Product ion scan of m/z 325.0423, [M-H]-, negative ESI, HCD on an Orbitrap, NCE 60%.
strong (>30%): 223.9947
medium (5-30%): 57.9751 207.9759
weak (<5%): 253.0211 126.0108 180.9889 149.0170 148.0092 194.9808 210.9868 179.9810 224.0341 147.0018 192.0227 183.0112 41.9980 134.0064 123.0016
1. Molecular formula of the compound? C12H14N4O3S2
2. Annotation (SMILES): CCOC(=O)N1CCc2c(sc3[nH]c(=S)n(N)c(=O)c23)C1
